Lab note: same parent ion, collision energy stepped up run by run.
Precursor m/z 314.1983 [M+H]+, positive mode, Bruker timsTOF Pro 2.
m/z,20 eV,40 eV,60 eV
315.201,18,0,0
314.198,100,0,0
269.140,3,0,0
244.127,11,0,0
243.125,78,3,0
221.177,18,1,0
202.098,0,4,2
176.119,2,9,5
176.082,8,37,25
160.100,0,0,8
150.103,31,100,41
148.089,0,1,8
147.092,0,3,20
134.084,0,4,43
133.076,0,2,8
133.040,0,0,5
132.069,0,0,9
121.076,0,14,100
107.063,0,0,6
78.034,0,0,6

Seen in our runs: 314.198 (C17H24N5O+) tops the low-energy scan, 121.076 (C7H9N2+) tops the high-energy scan.
1. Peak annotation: 243.125 C13H15N4O+, 221.177 C12H21N4+, 176.082 C9H10N3O+, 150.103 C8H12N3+, 147.092 C9H11N2+, 134.084 C8H10N2+, 121.076 C7H9N2+
2. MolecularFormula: C17H23N5O
3. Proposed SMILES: CCN1CCN(c2cc(CNC(=O)c3ccc[nH]3)ccn2)CC1
